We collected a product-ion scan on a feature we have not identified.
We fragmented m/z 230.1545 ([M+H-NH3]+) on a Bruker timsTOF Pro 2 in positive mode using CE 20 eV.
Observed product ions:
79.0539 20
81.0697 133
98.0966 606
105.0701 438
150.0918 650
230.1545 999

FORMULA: C15H22N2O
SMILES: CC(C(=O)NC1CCCCC1N)c1ccccc1
